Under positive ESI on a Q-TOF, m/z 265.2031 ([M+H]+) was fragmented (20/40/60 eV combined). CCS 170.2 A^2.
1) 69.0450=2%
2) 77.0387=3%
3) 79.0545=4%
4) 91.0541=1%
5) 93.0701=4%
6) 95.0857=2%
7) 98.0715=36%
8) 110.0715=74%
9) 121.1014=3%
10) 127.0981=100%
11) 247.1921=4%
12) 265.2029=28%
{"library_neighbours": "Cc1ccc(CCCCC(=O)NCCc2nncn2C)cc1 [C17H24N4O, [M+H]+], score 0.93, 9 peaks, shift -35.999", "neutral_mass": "264.1950", "candidate_formulas": "C11H25FN4O2 (-1.3 ppm), C14H24N4O (+3.1 ppm), C13H29ClN2O (-3.9 ppm), C13H28O5 (+8.1 ppm), C7H21FN10 (+8.9 ppm); 7 CHNOPSFCl formulas within 10 ppm", "formula": "C14H24N4O", "fragments": "127.0981 C5H11N4+, 110.0715 C5H8N3+, 98.0715 C4H8N3+", "smiles": "Cn1cnnc1CCNC(=O)CCC1CCCCC1"}
